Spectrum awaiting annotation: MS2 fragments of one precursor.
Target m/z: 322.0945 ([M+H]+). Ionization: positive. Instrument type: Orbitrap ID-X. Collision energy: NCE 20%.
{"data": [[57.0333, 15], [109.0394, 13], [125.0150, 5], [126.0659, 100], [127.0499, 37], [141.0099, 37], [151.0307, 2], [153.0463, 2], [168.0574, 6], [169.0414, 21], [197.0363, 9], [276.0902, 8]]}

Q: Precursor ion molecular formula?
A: C15H17ClN3O3+
Q: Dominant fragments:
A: 169.0414 C9H10ClO+, 141.0099 C7H6ClO+, 126.0659 C5H8N3O+, 109.0394 C5H5N2O+, 57.0333 C3H5O+
Q: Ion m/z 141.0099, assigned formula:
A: C7H6ClO+
Q: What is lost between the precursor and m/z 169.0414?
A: C6H7N3O2
Q: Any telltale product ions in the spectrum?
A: 125.0150 = chlorobenzyl
Q: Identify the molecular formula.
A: C15H16ClN3O3
Q: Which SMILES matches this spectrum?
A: CCC(NC(=O)c1cc(C)[nH]n1)(C(=O)O)c1ccc(Cl)cc1
